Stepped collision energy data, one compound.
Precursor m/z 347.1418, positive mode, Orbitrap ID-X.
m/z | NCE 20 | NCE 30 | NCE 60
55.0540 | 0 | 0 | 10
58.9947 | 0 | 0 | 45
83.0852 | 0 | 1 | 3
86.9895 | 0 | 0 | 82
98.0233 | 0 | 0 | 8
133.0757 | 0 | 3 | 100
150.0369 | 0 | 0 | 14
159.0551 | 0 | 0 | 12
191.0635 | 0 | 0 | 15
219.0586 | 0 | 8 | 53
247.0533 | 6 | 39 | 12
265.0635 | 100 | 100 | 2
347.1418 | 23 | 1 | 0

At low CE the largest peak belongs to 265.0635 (C12H13N2O3S+); by high CE, 133.0757 (C8H9N2+) is largest.
1. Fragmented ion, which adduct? [M+H]+
2. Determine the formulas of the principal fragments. 265.0635 C12H13N2O3S+; 247.0533 C12H11N2O2S+; 219.0586 C11H11N2OS+; 191.0635 C10H11N2S+; 159.0551 C9H7N2O+; 150.0369 C8H8NS+; 133.0757 C8H9N2+; 86.9895 C3H3OS+
3. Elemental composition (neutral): C18H22N2O3S
4. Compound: 2-[3-cyclohexyl-2-(4-methylphenyl)imino-4-oxo-1,3-thiazolidin-5-yl]acetic acid
5. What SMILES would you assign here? C1(=Nc2ccc(C)cc2)SC(CC(=O)O)C(=O)N1C1CCCCC1
